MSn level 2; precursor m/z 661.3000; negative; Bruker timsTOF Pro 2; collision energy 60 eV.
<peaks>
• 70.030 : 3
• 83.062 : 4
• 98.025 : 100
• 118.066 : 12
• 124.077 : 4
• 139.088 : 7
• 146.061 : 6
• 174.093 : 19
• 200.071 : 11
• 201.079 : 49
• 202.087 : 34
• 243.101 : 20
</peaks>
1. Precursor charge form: [2M-H]-
2. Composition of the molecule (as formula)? C17H21N3O4
3. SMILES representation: CC(C)c1noc(CCC(=O)Nc2ccc(C(C)C(=O)O)cc2)n1
4. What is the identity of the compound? 2-(4-{3-[3-(propan-2-yl)-1,2,4-oxadiazol-5-yl]propanamido}phenyl)propanoic acid
